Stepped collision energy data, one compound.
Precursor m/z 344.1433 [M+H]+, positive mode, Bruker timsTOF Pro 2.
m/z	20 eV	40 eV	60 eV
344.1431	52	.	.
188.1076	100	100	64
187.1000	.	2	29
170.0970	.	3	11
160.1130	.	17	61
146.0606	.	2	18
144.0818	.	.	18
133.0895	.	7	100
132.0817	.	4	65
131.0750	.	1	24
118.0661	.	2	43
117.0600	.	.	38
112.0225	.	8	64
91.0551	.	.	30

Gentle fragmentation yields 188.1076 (C12H14NO+) as the main ion, while stronger fragmentation makes 133.0895 (C9H11N+) the main ion.
- Major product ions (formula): 188.1076 C12H14NO+, 187.1000 C12H13NO+, 170.0970 C12H12N+, 160.1130 C11H14N+, 146.0606 C9H8NO+, 144.0818 C10H10N+, 133.0895 C9H11N+, 132.0817 C9H10N+
- Candidate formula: C18H21N3O2S
- Please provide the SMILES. CCc1ncc(C(=O)NCc2cccc(N3CCCCC3=O)c2)s1
